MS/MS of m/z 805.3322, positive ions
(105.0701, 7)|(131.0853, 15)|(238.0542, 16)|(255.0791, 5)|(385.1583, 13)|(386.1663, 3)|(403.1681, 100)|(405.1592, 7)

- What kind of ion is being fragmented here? [2M+H]+
- Neutral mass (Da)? 402.1613
- Candidate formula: C21H26N2O4S
- Formula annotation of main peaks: 385.1583 C21H25N2O3S+; 255.0791 C11H15N2O3S+; 238.0542 C11H12NO3S+; 131.0853 C10H11+; 105.0701 C8H9+
- What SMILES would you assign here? Cc1ccccc1CC(CO)NC(=O)c1cccc(S(=O)(=O)NCC2CC2)c1
- Instrument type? Bruker timsTOF Pro 2
- Collision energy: 20/40/60 eV combined
- Collision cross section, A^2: 277.1
